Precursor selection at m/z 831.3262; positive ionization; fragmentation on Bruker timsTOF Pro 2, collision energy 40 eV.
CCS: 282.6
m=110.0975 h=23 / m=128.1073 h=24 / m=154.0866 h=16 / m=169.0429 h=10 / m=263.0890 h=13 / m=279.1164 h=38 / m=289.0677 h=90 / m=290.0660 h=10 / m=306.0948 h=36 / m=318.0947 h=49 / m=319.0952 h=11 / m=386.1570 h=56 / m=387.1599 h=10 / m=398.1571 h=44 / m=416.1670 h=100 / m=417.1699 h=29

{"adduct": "[2M+H]+", "formula": "C18H29N3O4S2", "smiles": "CCN(CC)S(=O)(=O)c1ccc(CCNC(=O)N2CCC3(CCO3)CC2)s1"}
